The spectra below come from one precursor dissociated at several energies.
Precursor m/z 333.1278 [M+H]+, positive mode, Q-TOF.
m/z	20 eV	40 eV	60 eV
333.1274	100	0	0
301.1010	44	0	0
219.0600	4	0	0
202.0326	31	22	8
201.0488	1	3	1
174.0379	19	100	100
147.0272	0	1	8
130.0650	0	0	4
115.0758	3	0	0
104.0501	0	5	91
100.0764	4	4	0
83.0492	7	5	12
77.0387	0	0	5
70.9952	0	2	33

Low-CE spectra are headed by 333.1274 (C17H21N2O3S+); high-CE spectra are headed by 174.0379 (C10H8NS+).
1. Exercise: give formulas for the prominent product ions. 301.1010 C16H17N2O2S+, 202.0326 C11H8NOS+, 174.0379 C10H8NS+, 83.0492 C5H7O+
2. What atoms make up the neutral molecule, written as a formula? C17H20N2O3S
3. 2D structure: COC1CCOCC1NC(=O)Cc1csc(-c2ccccc2)n1
